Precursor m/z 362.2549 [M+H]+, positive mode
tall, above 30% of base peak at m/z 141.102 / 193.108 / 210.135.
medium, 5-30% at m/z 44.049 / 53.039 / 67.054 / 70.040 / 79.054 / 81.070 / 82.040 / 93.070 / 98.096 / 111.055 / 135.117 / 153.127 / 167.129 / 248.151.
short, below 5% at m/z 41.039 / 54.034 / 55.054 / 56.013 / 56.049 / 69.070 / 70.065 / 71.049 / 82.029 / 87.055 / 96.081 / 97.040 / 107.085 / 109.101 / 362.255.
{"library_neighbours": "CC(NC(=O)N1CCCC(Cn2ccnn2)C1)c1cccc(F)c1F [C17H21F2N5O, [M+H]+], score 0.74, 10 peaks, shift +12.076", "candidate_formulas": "C19H31N5O2 (-0.4 ppm), C14H31F4N5O (+3.2 ppm), C18H35NO6 (+3.3 ppm), C16H32FN5O3 (-3.6 ppm), C17H36N3O3P (-5.0 ppm); 7 CHNOPSFCl formulas within 5 ppm", "formula": "C19H31N5O2", "precursor_ion": "C19H32N5O2+", "smiles": "O=C(NC1CCOC2(CCCCC2)C1)N1CCCC(Cn2ccnn2)C1", "name": "N-{1-oxaspiro[5.5]undecan-4-yl}-3-[(1H-1,2,3-triazol-1-yl)methyl]piperidine-1-carboxamide", "instrument": "Orbitrap ID-X, MSn scans merged into one pseudo-MS2", "collision_energy": "merged NCE 20/30/40/60"}
